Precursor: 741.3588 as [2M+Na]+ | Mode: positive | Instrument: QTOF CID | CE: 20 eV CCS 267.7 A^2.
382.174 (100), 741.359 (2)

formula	C19H25N3O4
fragments	382.174 C19H25N3NaO4+
